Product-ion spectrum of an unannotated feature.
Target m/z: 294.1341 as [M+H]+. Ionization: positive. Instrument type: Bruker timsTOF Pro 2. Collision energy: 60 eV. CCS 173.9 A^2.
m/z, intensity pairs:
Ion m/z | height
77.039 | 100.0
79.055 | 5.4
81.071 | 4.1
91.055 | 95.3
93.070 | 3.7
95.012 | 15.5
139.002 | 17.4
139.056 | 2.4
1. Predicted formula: C15H19NO5
2. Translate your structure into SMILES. CCOC1CC(NC(=O)c2ccc(C(=O)O)o2)C12CCC2
